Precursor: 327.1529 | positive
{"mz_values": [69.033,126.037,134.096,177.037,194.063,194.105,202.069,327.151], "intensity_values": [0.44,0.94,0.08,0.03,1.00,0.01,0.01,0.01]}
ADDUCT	[M+H]+
FORMULA	C19H22N2OS
SMILES	O=C(NCC(c1ccsc1)N1CCc2ccccc2C1)C1CC1
INSTRUMENT	Orbitrap ID-X
COLLISION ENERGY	30% (normalized)
